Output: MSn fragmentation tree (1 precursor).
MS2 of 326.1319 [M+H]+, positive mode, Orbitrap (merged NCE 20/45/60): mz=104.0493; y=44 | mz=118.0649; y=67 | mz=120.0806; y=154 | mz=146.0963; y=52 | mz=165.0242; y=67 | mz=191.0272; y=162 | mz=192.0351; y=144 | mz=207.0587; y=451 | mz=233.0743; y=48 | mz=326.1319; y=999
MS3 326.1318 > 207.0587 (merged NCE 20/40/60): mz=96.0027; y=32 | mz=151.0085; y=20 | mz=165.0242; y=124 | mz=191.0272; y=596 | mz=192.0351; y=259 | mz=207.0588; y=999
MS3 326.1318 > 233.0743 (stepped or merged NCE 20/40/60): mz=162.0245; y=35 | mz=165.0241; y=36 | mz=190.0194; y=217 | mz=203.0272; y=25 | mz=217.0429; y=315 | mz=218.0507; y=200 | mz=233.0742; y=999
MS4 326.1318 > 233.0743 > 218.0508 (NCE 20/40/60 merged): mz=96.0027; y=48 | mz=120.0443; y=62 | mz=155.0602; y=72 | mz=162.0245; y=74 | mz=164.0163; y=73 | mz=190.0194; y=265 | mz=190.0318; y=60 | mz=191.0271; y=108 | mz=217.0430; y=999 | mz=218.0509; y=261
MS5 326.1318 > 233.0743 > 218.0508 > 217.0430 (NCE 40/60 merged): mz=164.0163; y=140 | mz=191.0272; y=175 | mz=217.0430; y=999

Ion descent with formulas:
C18H20N3OS+ -(C8H9N)-> C10H11N2OS+
C18H20N3OS+ -(C6H7N)-> C12H13N2OS+ -(CH3)-> C11H10N2OS+ -(H)-> C11H9N2OS+
Q: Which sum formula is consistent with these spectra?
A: C18H19N3OS
Q: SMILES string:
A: COc1cccc2sc(N3CCN(c4ccccc4)CC3)nc12
Q: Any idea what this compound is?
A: 4-methoxy-2-(4-phenylpiperazin-1-yl)-1,3-benzothiazole
